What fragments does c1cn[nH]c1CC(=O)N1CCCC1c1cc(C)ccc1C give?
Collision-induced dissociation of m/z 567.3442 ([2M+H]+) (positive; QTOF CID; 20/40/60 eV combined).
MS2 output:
ions = [(82.038,6),(109.039,38,"C5H5N2O+"),(138.067,15,"C6H8N3O+"),(159.118,59,"C12H15+"),(176.142,12,"C12H18N+"),(284.179,100,"C17H22N3O+")]
Ion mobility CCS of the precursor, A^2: 232.3
